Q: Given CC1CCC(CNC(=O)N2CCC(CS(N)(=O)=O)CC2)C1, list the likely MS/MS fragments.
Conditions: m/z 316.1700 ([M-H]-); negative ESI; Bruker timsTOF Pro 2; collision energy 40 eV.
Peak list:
Major [>30%]: 79.982 177.071 | Moderate [5-30%]: 78.974 | Minor [<5%]: 159.060
